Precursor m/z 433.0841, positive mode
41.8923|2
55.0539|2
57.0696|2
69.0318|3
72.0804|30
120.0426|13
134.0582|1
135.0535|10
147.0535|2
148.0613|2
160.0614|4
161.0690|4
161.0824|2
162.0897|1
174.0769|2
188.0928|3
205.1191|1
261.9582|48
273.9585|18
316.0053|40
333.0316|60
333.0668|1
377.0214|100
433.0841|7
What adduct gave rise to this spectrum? [M+H]+
Which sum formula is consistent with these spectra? C14H21IN6O2
Which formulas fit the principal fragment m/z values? 377.0214 C10H14IN6O2+; 333.0316 C9H14IN6+; 316.0053 C9H11IN5+; 273.9585 C6H5IN5+; 261.9582 C5H5IN5+; 160.0614 C7H6N5+; 135.0535 C5H5N5+; 72.0804 C4H10N+
Structural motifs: carbamate, pyrazole, pyrimidine
What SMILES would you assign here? CC(C)(C)OC(=O)NCCCCn1nc(I)c2c(N)ncnc21
MS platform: Orbitrap ID-X
CE: stepped or merged NCE 15/20/60
